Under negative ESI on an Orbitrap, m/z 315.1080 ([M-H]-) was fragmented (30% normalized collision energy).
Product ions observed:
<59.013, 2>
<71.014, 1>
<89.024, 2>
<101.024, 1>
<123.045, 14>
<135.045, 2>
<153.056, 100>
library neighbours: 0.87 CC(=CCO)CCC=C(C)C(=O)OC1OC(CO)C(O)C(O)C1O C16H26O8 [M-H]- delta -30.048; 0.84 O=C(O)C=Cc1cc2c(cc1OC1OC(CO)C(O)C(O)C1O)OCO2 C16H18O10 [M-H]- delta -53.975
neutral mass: 316.1158
candidate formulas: C8H21FN6O2S2 (+0.4 ppm), C9H21ClN4O6 (+1.0 ppm), C12H22F2O5S (-1.0 ppm), C14H20O8 (-1.7 ppm), C11H12N10O2 (+2.6 ppm); 25 CHNOPSFCl formulas within 5 ppm
formula: C14H20O8
class: Organooxygen compounds / Carbohydrates and carbohydrate conjugates
np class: Shikimates and Phenylpropanoids / Phenylethanoids (C6-C2) / Phenylethanoids
smiles: OCCc1ccc(OC2OC(CO)C(O)C(O)C2O)c(O)c1
name: 2-Hydroxy-4-(2-hydroxyethyl)phenyl-beta-D-glucopyranoside
reported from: Olea europaea
